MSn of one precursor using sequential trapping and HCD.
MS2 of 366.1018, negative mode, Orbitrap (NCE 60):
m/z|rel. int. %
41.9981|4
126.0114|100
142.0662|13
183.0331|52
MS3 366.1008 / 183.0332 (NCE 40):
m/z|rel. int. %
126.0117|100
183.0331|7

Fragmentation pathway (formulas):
C20H17ClN3O2-, minus C12H9NO gives C8H8ClN2O-
Adduct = [M-H]-
Formula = C20H18ClN3O2
Smiles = O=C(CCc1ccc2ccccc2n1)NCC(=O)Nc1ccc(Cl)cc1
